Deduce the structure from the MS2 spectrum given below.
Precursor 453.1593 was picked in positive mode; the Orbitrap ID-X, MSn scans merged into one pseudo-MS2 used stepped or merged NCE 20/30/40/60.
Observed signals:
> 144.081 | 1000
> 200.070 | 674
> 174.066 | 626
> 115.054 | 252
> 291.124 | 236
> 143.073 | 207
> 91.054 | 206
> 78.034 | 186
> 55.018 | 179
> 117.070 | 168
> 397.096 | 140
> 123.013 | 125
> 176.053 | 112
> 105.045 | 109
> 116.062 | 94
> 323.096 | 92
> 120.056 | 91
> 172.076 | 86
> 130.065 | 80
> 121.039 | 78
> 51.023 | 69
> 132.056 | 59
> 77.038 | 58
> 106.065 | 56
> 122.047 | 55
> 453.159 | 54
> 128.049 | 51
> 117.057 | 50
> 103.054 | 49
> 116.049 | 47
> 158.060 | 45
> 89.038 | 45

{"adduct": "[M+H]+", "formula": "C23H24N4O4S", "smiles": "CC(C)(C)OC(=O)CN1C(=O)C(Sc2nnc(-c3ccncc3)o2)CCc2ccccc21"}
